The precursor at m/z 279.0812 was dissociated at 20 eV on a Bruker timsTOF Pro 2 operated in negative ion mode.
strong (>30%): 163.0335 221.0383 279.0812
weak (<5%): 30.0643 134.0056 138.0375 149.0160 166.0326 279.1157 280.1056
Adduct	[M-H]-
Neutral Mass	280.0882
Formula	C13H16N2O3S
Smiles	Cn1c(=NC(=O)C(O)C(C)(C)O)sc2ccccc21
